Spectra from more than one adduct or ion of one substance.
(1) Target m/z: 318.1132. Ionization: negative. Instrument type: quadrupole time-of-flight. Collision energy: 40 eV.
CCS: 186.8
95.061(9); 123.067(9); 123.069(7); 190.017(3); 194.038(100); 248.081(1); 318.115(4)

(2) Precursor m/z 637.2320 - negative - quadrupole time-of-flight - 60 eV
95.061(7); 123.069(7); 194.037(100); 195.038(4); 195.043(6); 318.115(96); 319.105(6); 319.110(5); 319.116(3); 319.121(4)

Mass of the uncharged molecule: 319.1205 from 318.1132 as [M-H]-, 319.1196 from 637.2320 as [2M-H]-.
- Chemical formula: C15H18ClN5O
- Assigned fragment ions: from the [2M-H]- precursor, 194.037 C10H9ClNO-, 123.069 C5H7N4-
- Deduced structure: CCCC(NC(=O)C1CC1c1cccc(Cl)c1)c1nnn[nH]1
